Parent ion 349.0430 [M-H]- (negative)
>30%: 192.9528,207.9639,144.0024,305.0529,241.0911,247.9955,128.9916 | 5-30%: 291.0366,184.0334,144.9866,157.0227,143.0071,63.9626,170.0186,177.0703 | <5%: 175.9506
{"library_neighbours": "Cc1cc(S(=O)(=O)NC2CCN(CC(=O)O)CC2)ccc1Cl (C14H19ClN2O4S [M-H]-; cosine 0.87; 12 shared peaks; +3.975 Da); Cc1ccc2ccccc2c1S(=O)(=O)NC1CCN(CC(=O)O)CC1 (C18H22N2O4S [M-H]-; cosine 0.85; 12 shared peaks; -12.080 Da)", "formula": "C13H16ClFN2O4S", "name": "2-[4-(3-chloro-5-fluorobenzenesulfonamido)piperidin-1-yl]acetic acid", "smiles": "O=C(O)CN1CCC(NS(=O)(=O)c2cc(F)cc(Cl)c2)CC1", "instrument": "Bruker timsTOF Pro 2", "collision_energy": "40 eV", "ccs": "176.3"}
